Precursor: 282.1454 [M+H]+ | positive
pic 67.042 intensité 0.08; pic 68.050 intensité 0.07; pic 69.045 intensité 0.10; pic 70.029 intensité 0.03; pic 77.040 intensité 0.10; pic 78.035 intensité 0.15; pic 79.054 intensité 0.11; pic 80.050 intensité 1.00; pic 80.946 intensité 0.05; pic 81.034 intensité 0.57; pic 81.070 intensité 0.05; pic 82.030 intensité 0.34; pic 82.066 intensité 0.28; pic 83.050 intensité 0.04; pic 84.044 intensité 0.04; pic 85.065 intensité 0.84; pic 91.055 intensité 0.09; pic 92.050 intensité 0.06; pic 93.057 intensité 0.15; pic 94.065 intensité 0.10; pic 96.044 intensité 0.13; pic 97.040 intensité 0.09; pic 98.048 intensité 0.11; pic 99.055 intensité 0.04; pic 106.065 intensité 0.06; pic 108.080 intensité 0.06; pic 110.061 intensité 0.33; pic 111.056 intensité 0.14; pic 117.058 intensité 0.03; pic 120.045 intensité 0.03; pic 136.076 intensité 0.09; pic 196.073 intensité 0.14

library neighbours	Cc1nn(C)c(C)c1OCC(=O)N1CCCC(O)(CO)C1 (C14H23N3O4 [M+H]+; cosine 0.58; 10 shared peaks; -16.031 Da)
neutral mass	281.1376
formula	C13H19N3O4
fragments	110.061 C6H8NO+; 85.065 C5H9O+; 82.030 C4H4NO+; 81.034 C5H5O+; 80.050 C5H6N+
smiles	COC(C(=O)N1CC(OCc2nnc(C)o2)C1)C1CC1
instrument	Bruker timsTOF Pro 2
collision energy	60 eV
ccs	161.6
